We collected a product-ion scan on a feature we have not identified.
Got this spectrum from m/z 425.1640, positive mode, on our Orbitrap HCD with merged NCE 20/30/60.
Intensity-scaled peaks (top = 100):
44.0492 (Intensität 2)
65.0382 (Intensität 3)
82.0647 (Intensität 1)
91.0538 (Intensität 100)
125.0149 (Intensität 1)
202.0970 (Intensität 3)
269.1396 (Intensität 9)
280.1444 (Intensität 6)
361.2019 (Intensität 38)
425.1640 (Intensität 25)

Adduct [M+H]+ -> M = 425.1640 - 1.0073 = 424.1567 Da
Of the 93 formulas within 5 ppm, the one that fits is C22H24N4O3S (-0.4 ppm, RDBE 13).
Product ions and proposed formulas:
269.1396 C15H17N4O+, loss of C7H8O2S
91.0538 C7H7+, loss of C15H18N4O3S; benzyl/tropylium
65.0382 C5H5+, loss of C17H20N4O3S
All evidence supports C22H24N4O3S with the connectivity N#Cc1cc2c(nc1N1CC3CN(S(=O)(=O)Cc4ccccc4)CC3C1)CCOC2.
